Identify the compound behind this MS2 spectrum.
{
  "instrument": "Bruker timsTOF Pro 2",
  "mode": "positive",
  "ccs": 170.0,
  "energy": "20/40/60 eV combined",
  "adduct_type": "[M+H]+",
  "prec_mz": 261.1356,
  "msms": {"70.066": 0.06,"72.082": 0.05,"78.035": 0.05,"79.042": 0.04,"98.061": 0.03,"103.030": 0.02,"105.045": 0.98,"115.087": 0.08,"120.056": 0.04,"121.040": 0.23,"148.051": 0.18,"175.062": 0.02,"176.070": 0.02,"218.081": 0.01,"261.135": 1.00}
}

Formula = C13H16N4O2
Smiles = CC(=O)NC(c1nc(-c2ccncc2)no1)C(C)C
Name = N-{2-methyl-1-[3-(pyridin-4-yl)-1,2,4-oxadiazol-5-yl]propyl}acetamide
